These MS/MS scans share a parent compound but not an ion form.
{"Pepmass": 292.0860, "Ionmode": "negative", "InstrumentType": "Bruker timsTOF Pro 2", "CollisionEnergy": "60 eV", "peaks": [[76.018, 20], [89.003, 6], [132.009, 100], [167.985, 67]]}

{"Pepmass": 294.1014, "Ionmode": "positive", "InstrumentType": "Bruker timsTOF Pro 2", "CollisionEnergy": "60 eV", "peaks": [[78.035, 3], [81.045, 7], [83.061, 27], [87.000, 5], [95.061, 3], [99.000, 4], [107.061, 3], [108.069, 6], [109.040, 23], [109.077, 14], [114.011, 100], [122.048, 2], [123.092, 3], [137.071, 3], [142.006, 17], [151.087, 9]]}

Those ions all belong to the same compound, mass 293.0933 from 292.0860 as [M-H]-; 293.0941 from 294.1014 as [M+H]+.
Molecular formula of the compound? C14H16ClN3O2. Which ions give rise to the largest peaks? from the [M-H]- precursor, 167.985 C7H3ClNO2-, 132.009 C7H2NO2-, 89.003 C6HO-, 76.018 C5H2N-. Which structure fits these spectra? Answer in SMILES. CC(C)c1cc(C(=O)Nc2ccc(Cl)cc2O)n(C)n1. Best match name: N-(4-chloro-2-hydroxyphenyl)-1-methyl-3-(propan-2-yl)-1H-pyrazole-5-carboxamide.
